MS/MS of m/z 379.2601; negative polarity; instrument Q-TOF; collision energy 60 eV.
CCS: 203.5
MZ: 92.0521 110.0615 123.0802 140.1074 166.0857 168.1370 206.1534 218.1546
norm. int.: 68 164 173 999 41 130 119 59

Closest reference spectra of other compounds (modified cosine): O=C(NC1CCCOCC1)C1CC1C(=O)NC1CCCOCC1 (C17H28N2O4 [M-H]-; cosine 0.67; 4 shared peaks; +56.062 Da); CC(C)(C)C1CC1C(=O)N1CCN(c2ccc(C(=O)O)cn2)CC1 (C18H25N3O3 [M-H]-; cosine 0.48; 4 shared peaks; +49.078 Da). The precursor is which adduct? [M-H]-. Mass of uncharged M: 380.2675. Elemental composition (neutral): C21H36N2O4. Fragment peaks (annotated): 206.1534 C13H20NO-; 168.1370 C10H18NO-; 140.1074 C8H14NO-; 123.0802 C8H11O-; 110.0615 C6H8NO-. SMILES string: C1CC(O)(CNC(=O)C2(CCOC)CC2)CCN1C(=O)C1(CC)CCCC1.
